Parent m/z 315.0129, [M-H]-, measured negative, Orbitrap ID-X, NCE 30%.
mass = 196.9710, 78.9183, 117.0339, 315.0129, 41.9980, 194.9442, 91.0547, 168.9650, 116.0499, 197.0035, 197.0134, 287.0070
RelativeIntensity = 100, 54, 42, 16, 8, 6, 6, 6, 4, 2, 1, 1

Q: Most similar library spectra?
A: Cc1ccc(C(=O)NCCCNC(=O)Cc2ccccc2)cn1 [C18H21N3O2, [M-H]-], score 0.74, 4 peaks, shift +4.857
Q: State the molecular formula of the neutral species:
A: C15H13BrN2O
Q: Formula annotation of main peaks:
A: 196.9710 C7H6BrN2-, 117.0339 C8H5O-, 91.0547 C7H7-, 78.9183 Br-, 41.9980 CNO-
Q: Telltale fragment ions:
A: 78.9183 = bromide, 41.9980 = cyanate
Q: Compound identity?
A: N'-(4-bromobenzylidene)-2-phenylacetohydrazide
Q: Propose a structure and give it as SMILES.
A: c1ccccc1CC(=O)NN=Cc1ccc(Br)cc1
